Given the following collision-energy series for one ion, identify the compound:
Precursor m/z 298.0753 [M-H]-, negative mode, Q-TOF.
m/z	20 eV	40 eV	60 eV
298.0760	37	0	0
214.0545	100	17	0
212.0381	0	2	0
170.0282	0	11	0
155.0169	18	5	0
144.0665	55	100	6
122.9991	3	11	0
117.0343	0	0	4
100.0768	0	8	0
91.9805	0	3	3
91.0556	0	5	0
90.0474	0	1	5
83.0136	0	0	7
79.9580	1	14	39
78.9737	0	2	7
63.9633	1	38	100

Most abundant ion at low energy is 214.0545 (C9H12NO3S-); at high energy it is 63.9633 (O2S-).
Question: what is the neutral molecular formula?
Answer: C13H17NO5S
Question: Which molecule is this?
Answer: 2-(4-phenylmethanesulfonylmorpholin-2-yl)acetic acid
Question: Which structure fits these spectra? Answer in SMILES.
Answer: O=C(O)CC1CN(S(=O)(=O)Cc2ccccc2)CCO1
